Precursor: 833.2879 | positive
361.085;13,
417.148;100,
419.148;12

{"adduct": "[2M+H]+", "neutral_mass": "416.1406", "formula": "C21H24N2O5S", "groups": "ester; amide; aniline nitrogen; sulfonamide; benzene ring", "smiles": "CC(C)(C)NC(=O)COC(=O)c1cccc(S(=O)(=O)N2CCc3ccccc32)c1", "instrument": "Bruker timsTOF Pro 2", "collision_energy": "20 eV", "ccs": "272.6"}
